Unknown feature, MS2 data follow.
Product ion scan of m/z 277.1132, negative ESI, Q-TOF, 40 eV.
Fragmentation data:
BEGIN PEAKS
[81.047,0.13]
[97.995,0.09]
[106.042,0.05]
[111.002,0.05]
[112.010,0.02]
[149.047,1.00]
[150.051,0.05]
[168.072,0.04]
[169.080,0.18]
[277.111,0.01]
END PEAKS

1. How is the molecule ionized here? [M-H]-
2. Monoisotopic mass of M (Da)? 278.1201
3. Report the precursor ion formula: C13H17N4OS-
4. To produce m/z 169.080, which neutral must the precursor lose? C5H4N2O
5. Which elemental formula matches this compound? C13H18N4OS
6. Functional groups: amide, pyrazole, thiazole
7. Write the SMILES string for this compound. Cn1cc(C(=O)Nc2nc(CC(C)(C)C)cs2)cn1
